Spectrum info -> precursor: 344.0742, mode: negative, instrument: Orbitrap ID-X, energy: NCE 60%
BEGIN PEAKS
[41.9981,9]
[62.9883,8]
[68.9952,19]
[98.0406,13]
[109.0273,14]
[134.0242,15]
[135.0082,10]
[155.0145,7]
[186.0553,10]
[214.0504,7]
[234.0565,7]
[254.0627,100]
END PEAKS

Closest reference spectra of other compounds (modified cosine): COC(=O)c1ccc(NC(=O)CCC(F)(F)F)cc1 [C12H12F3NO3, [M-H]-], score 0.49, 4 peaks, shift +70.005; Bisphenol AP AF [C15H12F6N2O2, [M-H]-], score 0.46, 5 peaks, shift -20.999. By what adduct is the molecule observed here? [M-H]-. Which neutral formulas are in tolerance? C11H19ClF2N3O3P (-1.7 ppm), C15H14F3NO5 (-2.7 ppm), C12H17FN5O2PS (-2.9 ppm), C13H17ClFN5OS (-3.4 ppm), C18H17Cl2N3 (+4.4 ppm); 43 CHNOPSFCl formulas within 5 ppm. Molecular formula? C15H14F3NO5. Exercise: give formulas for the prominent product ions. 134.0242 C7H4NO2-, 109.0273 C4H4F3-, 68.9952 CF3-. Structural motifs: carboxylic acid, amide, benzene ring, pyrrolidine, trifluoromethyl. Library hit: 1-(2,3-dihydro-1,4-benzodioxine-6-carbonyl)-3-(trifluoromethyl)pyrrolidine-3-carboxylic acid. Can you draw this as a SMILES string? C(=O)(c1ccc2c(c1)OCCO2)N1CCC(C(=O)O)(C(F)(F)F)C1.
